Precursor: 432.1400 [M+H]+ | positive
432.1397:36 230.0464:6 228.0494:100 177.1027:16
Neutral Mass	431.1315
Formula	C21H22FN3O4S
Groups	amide, lactam, sulfonamide, benzene ring, pyrrolidine, aryl fluoride
Smiles	O=C(Nc1ccc(N2CCCC2=O)cc1)C1CCCN1S(=O)(=O)c1ccc(F)cc1
Instrument	Bruker timsTOF Pro 2
Collision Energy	20 eV
Ccs	207.3
